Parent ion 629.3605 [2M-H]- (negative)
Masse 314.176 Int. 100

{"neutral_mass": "315.1834", "formula": "C19H25NO3", "fragments": "314.176 C19H24NO3-", "instrument": "Bruker timsTOF Pro 2", "collision_energy": "40 eV", "ccs": "247.2"}
